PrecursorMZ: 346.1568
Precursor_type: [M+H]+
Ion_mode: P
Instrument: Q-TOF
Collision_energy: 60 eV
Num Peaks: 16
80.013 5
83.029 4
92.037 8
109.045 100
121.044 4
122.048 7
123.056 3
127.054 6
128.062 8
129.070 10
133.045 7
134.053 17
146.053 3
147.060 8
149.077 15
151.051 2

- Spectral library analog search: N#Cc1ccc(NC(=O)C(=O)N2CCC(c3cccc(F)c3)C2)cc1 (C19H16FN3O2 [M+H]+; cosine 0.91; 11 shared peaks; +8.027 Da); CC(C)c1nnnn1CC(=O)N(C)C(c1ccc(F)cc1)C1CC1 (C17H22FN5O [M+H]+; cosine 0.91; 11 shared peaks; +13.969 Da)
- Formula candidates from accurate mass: C18H20FN3O3 (+1.9 ppm), C15H24FN3O3S (-7.9 ppm), C9H24ClN7O5 (-9.3 ppm); 59 CHNOPSFCl formulas within 10 ppm
- Based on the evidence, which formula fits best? C18H20FN3O3
- Which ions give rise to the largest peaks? 149.077 C10H10F+, 147.060 C10H8F+, 134.053 C9H7F+, 129.070 C10H9+, 109.045 C7H6F+
- Diagnostic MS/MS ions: 109.045 = fluorobenzyl
- Give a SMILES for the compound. COCCn1nc(C(=O)N2CCCC2c2cccc(F)c2)ccc1=O
